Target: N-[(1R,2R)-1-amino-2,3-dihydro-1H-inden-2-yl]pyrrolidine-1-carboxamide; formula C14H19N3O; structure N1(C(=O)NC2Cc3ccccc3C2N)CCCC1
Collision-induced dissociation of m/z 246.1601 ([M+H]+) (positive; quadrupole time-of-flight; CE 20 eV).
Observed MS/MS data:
229.1367/1.00 98.0602/0.75 98.0741/0.48
